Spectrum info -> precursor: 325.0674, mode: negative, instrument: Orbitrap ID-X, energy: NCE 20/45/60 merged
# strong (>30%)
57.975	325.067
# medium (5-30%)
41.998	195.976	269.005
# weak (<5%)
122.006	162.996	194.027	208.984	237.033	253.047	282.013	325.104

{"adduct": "[M-H]-", "formula": "C14H18N2O3S2", "smiles": "CCCCSc1nc2sc(C(=O)OCC)c(C)c2c(=O)[nH]1"}
